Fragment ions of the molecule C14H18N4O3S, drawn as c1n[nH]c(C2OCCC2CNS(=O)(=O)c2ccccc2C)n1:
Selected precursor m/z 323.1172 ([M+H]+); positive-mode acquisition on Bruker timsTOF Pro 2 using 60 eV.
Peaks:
{"mass_to_charge": [78.034,80.049,82.040,83.049,91.054,95.061,96.019,96.056,98.036,107.049,109.064,110.072,120.056,122.072,124.087,134.072,152.083], "rel": [13,2,6,7,100,11,3,4,2,6,3,2,4,30,3,4,2], "ion": ["C5H4N+","C5H6N+","C3H4N3+","C5H7O+","C7H7+","","C3H2N3O+","C4H6N3+","C3H4N3O+","","","C5H8N3+","C6H6N3+","C6H8N3+","C6H10N3+","C7H8N3+","C7H10N3O+"]}
CCS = 170.0
